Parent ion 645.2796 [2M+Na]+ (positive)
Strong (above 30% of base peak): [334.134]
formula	C15H19F2N3O2
rdbe	7
instrument	Bruker timsTOF Pro 2
collision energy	20 eV
ccs	242.3
